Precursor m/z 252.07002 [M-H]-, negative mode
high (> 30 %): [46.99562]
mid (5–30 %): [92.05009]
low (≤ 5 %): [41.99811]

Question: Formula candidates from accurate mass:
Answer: C12H15NO3S (+0.1 ppm), C10H9F2N5O (-0.9 ppm), C10H17F2NS2 (+1.0 ppm), C9H13F2NO5 (+4.4 ppm); 9 CHNOPSFCl formulas within 5 ppm
Question: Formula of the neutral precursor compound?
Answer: C12H15NO3S
Question: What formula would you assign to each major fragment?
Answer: 92.05009 C6H6N-, 46.99562 CH3S-, 41.99811 CNO-
Question: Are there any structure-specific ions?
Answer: 41.99811 = cyanate
Question: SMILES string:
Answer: CSCC(C)C(=O)Nc1ccc(C(=O)O)cc1
Question: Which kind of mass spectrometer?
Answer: Orbitrap ID-X
Question: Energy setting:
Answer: NCE 60%
